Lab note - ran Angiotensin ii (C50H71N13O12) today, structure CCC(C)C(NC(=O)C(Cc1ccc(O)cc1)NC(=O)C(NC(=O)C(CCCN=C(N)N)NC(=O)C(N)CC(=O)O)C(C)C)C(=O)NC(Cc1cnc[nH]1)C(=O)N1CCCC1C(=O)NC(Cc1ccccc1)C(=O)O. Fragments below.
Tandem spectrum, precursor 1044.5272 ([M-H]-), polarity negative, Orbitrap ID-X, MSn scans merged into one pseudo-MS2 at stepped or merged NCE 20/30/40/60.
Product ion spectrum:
**above 30% of base peak** 67.0297 91.0546 93.0453 96.0086 113.0716 119.0498 147.0446 153.0660 155.0820 169.0973 188.1187 217.1338 261.1237
**5-30%** 98.0241 115.0872 141.0666
